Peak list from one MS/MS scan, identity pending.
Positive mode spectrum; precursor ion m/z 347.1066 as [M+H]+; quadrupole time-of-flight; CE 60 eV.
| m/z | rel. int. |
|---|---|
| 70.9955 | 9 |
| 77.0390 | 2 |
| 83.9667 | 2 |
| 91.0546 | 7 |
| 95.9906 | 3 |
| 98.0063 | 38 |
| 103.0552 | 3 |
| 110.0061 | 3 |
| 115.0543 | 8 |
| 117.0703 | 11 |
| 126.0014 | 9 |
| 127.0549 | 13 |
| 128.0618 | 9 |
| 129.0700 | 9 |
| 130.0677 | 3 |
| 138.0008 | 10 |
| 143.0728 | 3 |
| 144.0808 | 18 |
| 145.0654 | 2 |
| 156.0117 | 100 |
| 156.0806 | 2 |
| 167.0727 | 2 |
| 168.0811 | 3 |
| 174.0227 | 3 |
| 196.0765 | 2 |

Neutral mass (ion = [M+H]+): 347.1066 - 1.0073 = 346.0993 Da.
Filtering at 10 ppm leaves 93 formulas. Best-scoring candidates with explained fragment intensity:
C10H18N8O2S2 -0.3 ppm, 95%
C14H19FN2O5S -1.6 ppm, 96%
C17H18N2O4S +1.7 ppm, 98%
Best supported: C17H18N2O4S, mass error +1.7 ppm, RDBE 10.
Which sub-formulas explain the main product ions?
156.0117 C6H6NO2S+, loss of C11H13NO2
144.0808 C10H10N+, loss of C7H9NO4S
127.0549 C10H7+, loss of C7H12N2O4S
117.0703 C9H9+, loss of C8H10N2O4S
98.0063 C4H4NS+, loss of C13H15NO4
Likely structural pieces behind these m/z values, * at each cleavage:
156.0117 *C(=O)c1csc(COC)n1
144.0808 *C1CN(*)CC1c1ccccc1
98.0063 *Cc1nc(*)cs1
All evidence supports C17H18N2O4S with the connectivity C1C(c2ccccc2)C(C(=O)O)CN1C(=O)c1csc(COC)n1.
